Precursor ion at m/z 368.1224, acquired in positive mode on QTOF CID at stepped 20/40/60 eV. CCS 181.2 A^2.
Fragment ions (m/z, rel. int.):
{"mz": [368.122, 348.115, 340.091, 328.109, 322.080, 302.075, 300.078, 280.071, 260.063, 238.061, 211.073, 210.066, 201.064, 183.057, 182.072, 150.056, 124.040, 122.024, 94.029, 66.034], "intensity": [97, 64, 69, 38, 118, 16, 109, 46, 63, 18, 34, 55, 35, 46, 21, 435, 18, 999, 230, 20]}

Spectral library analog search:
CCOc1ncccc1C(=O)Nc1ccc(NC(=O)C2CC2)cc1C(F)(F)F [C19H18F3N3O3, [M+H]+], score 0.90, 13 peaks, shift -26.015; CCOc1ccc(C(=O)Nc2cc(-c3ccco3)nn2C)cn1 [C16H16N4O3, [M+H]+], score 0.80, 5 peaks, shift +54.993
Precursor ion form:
[M+H]+
Formula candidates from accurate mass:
C17H16F3N3O3 (+2.0 ppm), C10H19F2N9S2 (-5.9 ppm), C12H22F5N3S2 (-6.6 ppm); 106 CHNOPSFCl formulas within 10 ppm
Formula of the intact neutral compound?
C17H16F3N3O3
Observed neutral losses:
FH (hydrogen fluoride) to 348.115; C2H4 (ethylene) to 340.091; C2H6O (ethanol) to 322.080
Output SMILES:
CCOc1ncccc1C(=O)Nc1ccc(NC(C)=O)cc1C(F)(F)F
